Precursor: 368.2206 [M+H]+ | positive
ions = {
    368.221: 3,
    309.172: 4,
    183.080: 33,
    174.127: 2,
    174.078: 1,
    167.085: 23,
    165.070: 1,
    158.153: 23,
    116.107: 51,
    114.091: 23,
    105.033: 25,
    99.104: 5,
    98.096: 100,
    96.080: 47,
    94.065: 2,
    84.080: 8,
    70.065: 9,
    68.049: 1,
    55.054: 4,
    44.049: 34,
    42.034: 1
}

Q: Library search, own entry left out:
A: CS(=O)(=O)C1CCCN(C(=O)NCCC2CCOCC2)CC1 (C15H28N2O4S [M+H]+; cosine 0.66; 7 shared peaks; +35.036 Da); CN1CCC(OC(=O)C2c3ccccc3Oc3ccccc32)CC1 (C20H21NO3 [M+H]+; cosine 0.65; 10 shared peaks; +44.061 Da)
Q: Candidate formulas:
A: C16H34NO6P (+2.6 ppm), C13H27F2N7O3 (-2.8 ppm), C23H29NO3 (-3.9 ppm), C15H31ClFN5O2 (-4.7 ppm); 19 CHNOPSFCl formulas within 5 ppm
Q: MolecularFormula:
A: C23H29NO3
Q: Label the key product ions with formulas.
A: 183.080 C13H11O+, 167.085 C13H11+, 116.107 C6H14NO+, 114.091 C6H12NO+, 98.096 C6H12N+, 96.080 C6H10N+, 70.065 C4H8N+, 44.049 C2H6N+
Q: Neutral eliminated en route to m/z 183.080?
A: C10H19NO2
Q: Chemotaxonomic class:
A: Diphenylmethanes
Q: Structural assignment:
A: CCCOC(C(=O)OC1CCN(C)CC1)(c1ccccc1)c1ccccc1
Q: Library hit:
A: Propiverine
Q: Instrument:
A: Orbitrap ID-X
Q: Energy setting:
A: 45% (normalized)
